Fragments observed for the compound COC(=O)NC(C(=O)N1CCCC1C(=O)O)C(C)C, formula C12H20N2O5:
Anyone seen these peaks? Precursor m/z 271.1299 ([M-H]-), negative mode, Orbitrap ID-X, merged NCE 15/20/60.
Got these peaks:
+++ over 30% | 195.1141 [C10H15N2O2-], 239.1039 [C11H15N2O4-]
++ 5 to 30% | 41.9982 [CNO-], 114.0559 [C5H8NO2-], 152.0584, 167.0455, 271.1301 [C12H19N2O5-]
